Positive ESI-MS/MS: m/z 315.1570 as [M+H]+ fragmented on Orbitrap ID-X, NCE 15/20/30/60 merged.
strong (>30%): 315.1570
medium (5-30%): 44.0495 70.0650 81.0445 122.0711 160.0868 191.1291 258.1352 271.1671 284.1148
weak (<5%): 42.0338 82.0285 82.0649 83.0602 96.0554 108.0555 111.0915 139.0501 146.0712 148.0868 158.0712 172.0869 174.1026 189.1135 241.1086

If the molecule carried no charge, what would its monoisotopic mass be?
314.1491
Which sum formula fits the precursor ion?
C15H19N6O2+
Assigned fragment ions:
284.1148 C14H14N5O2+, 271.1671 C14H19N6+, 191.1291 C10H15N4+
m/z 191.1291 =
C10H15N4+
Determine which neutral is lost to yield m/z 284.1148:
CH5N
Peaks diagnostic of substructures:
70.0650 = pyrrolinium (proline/pyrrolidine immonium)
MolecularFormula:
C15H18N6O2
Index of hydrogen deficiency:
10
Anyone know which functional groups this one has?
aniline nitrogen, pyrrolidine, pyrimidine
Structure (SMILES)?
Cn1c(=O)cc(N2CC3CN(c4ccncn4)CC3C2)[nH]c1=O
